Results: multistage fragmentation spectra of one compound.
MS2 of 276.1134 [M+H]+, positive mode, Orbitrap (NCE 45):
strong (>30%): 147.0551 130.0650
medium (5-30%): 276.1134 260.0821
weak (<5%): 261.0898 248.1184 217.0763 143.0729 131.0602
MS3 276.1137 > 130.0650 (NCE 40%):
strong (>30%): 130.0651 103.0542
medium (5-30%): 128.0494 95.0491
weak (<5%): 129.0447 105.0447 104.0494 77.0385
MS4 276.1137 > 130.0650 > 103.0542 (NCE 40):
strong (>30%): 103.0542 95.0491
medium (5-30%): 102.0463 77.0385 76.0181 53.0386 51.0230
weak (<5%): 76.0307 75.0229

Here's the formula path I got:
C17H14N3O+ -(C8H6N2O)-> C9H8N+ -(CHN)-> C8H7+
Formula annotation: C17H13N3O. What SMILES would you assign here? Cn1cc(C=C2C(=O)Nc3cccnc32)c2ccccc21.
